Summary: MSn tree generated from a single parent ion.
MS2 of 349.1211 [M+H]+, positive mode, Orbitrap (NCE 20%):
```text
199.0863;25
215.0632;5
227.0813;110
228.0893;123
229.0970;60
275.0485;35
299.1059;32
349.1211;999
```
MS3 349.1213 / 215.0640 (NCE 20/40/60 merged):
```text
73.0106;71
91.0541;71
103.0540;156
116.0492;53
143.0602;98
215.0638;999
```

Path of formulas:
C17H21N2O4S+, minus C5H10O4 gives C12H11N2S+
Question: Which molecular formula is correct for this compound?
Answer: C17H20N2O4S
Question: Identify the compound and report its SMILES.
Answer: CC(C)CS(=O)(=O)Nc1ccc2c(c1)N(C(=O)c1ccco1)CC2
